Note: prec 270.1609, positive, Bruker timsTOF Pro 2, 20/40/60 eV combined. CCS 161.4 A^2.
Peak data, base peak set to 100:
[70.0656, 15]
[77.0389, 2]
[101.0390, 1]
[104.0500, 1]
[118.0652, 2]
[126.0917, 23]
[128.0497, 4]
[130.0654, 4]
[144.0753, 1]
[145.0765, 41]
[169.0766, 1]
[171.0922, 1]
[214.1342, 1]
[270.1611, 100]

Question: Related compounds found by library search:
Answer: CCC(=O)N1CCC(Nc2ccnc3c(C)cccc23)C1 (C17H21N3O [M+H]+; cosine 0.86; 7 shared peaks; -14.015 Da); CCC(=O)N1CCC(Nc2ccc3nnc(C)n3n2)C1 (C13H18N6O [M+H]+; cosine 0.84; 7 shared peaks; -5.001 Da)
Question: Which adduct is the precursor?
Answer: [M+H]+
Question: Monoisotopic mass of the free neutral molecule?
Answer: 269.1528
Question: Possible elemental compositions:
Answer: C16H19N3O (+3.0 ppm), C14H24NO2P (-3.1 ppm), C11H19F4N3 (+7.9 ppm); 12 CHNOPSFCl formulas within 10 ppm
Question: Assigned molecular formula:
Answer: C16H19N3O
Question: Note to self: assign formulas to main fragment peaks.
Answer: 145.0765 C9H9N2+; 126.0917 C7H12NO+; 70.0656 C4H8N+
Question: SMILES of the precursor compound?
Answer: N(c1ccnc2ccccc12)C1CCN(C(=O)CC)C1
